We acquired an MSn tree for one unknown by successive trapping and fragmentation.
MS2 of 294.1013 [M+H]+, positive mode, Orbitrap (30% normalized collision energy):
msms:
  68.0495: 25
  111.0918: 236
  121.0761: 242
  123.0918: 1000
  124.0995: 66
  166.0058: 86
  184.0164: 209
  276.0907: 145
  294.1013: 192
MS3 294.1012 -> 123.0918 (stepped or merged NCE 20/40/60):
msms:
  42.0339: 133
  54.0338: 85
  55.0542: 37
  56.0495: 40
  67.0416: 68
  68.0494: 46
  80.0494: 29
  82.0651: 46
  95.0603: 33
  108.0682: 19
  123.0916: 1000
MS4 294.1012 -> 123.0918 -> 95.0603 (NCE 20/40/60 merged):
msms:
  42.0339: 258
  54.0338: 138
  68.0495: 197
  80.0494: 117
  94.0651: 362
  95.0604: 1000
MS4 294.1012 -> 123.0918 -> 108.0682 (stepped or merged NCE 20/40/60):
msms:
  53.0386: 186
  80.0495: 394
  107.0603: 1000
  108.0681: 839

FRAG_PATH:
C14H17ClN3O2+ -(C7H6ClNO2)-> C7H11N2+ -(C2H4)-> C5H7N2+
C14H17ClN3O2+ -(C7H6ClNO2)-> C7H11N2+ -(CH3)-> C6H8N2+
1. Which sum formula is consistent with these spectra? C14H16ClN3O2
2. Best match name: 2-chloro-5-{[(3-ethyl-1-methyl-1H-pyrazol-4-yl)methyl]amino}benzoic acid
3. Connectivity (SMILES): CCc1nn(C)cc1CNc1ccc(Cl)c(C(=O)O)c1
